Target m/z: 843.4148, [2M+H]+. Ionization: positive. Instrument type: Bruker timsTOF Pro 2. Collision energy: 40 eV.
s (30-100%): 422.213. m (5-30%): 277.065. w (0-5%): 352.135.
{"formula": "C21H31N3O4S", "smiles": "CCC(CC)N(CCOC)C(=O)c1ccc2c(c1)nc(C)n2C1CCS(=O)(=O)C1"}
